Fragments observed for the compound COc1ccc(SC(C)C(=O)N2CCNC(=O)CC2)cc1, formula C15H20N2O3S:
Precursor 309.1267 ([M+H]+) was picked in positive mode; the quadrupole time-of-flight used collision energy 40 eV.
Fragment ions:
167.0535:100 139.0219:89 86.0604:65 134.0735:51 108.0574:31 98.0604:26 152.0296:23 138.0140:14 121.0656:14 115.0872:13 135.0265:12 111.0271:10
Collision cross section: 166.2
